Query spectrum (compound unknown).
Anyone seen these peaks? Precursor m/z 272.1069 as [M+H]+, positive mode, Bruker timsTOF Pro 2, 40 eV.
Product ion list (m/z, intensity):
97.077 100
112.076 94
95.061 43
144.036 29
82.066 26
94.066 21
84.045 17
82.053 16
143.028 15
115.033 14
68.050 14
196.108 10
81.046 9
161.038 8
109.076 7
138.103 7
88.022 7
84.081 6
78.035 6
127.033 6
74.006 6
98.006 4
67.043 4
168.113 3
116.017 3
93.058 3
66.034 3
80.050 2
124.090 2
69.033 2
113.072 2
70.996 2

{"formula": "C11H17N3O3S", "smiles": "Cc1cnn(C)c1S(=O)(=O)N1CCOCC12CC2", "name": "4-[(1,4-dimethyl-1H-pyrazol-5-yl)sulfonyl]-7-oxa-4-azaspiro[2.5]octane"}
